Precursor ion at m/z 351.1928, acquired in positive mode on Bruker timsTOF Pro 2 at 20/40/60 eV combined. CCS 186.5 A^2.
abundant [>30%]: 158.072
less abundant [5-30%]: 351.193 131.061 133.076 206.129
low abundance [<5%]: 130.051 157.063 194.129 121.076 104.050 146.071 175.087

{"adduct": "[M+H]+", "formula": "C19H22N6O", "smiles": "CN1C(=O)CCC(CNc2ccnc3ccncc23)C1c1cnn(C)c1", "name": "(5R,6S)-1-methyl-6-(1-methyl-1H-pyrazol-4-yl)-5-{[(1,6-naphthyridin-4-yl)amino]methyl}piperidin-2-one"}
